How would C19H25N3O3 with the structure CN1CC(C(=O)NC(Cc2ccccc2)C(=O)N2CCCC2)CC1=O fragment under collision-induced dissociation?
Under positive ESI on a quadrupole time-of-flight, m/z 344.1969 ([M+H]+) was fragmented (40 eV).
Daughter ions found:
mass 72.0812 int 16,
mass 98.0605 int 42,
mass 103.0551 int 6,
mass 116.0504 int 4,
mass 120.0815 int 100,
mass 200.0701 int 21,
mass 202.0874 int 18,
mass 245.1303 int 12
CCS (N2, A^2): 181.8
